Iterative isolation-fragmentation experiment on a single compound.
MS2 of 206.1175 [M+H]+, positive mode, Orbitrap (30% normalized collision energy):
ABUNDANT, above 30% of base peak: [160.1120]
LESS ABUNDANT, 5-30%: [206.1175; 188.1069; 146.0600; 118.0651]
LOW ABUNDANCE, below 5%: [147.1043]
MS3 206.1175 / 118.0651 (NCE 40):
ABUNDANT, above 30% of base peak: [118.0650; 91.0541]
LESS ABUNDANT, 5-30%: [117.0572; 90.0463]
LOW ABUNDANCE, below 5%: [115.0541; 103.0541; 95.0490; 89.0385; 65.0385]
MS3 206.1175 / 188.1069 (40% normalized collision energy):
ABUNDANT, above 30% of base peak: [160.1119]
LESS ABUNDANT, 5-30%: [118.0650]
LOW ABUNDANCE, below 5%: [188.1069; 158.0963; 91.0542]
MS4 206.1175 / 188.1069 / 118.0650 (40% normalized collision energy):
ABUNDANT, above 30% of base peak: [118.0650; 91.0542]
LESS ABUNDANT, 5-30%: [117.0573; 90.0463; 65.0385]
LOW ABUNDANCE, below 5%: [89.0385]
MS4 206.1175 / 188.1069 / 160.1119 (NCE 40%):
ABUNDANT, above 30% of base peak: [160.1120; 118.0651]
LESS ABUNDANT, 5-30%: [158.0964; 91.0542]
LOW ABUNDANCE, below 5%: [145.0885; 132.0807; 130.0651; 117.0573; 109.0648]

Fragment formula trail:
C12H16NO2+, minus C4H8O2 gives C8H8N+
C12H16NO2+, minus H2O gives C12H14NO+, minus C4H6O gives C8H8N+
C12H16NO2+, minus H2O gives C12H14NO+, minus CO gives C11H14N+
Formula	C12H15NO2
Smiles	O=C(O)Cc1ccccc1N1CCCC1
Name	2-[2-(pyrrolidin-1-yl)phenyl]acetic acid
